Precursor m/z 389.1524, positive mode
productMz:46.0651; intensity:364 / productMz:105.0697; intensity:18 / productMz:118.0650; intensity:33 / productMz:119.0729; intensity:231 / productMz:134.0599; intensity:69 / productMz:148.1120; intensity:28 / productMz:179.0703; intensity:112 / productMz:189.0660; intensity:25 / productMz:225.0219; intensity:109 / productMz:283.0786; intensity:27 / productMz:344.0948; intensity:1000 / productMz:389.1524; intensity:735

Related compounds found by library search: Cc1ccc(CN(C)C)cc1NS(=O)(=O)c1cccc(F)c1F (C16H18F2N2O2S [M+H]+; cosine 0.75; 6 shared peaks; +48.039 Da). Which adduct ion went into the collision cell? [M+H]+. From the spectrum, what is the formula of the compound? C20H24N2O4S. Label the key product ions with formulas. 344.0948 C18H18NO4S+, 119.0729 C8H9N+, 46.0651 C2H8N+. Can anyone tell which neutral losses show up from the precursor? C2H7N (dimethylamine or ethylamine) to 344.0948. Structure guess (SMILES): CN(C)C(CNS(=O)(=O)c1cc(C(=O)O)cc2c1CCC2)c1ccccc1. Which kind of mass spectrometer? Orbitrap ID-X. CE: NCE 20.
